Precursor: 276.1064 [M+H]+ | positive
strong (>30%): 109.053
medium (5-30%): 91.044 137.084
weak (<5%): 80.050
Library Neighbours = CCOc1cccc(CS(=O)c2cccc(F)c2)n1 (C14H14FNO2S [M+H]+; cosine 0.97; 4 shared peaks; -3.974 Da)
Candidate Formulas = C12H18FNO3S (-0.1 ppm), C13H11F2N5 (+3.2 ppm), C15H17NO2S (+4.1 ppm), C9H19F2NO4S (-4.2 ppm); 26 CHNOPSFCl formulas within 10 ppm
Formula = C15H17NO2S
Smiles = CCOc1cccc(CS(=O)Cc2ccccc2)n1
Instrument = Bruker timsTOF Pro 2
Collision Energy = 40 eV
Ccs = 157.3
